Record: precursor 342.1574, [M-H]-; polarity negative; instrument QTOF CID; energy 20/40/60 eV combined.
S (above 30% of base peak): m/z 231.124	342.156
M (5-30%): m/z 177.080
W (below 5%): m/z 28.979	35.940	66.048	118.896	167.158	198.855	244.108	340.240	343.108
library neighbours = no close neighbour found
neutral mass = 343.1644
formula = C17H21N5O3
fragments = 231.124 C12H15N4O-; 177.080 C8H9N4O-
smiles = CN1C(=O)CCC(NC(=O)c2cc(C3CC3)no2)C1c1ccnn1C
